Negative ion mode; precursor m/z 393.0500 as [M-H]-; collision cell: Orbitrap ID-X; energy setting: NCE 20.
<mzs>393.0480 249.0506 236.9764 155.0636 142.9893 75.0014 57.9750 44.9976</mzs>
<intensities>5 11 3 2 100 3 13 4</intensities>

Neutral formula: C18H19ClN2O2S2
Structure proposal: CC1(C)CC2(CC(c3cccs3)c3cc(Cl)c(O)cc3O2)NC(=S)N1
